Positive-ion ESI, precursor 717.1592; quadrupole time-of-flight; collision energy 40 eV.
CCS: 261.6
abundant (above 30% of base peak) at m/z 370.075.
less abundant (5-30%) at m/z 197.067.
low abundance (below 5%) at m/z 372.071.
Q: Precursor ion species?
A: [2M+Na]+
Q: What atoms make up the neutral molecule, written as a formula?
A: C15H14FN5O2S
Q: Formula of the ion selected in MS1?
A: C30H28F2N10NaO4S2+
